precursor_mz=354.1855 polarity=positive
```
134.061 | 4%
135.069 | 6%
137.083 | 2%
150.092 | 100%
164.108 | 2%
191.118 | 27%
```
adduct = [M+H]+
formula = C17H27N3O3S
groups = methoxy, aniline nitrogen, sulfonamide, benzene ring, piperazine
smiles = COc1ccccc1N1CCN(S(=O)(=O)N2CCCCCC2)CC1
instrument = Bruker timsTOF Pro 2
collision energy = 40 eV
ccs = 182.6
